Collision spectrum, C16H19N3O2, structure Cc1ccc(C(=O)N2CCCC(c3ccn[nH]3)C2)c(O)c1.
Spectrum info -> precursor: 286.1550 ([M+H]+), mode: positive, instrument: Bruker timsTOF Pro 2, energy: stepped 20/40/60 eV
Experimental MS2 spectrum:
moderate:
77.0386 [C6H5+],286.1555 [C16H20N3O2+],107.0494 [C7H7O+],81.0448 [C4H5N2+],123.0919 [C7H11N2+]
major:
152.1185 [C8H14N3+],135.0442 [C8H7O2+]
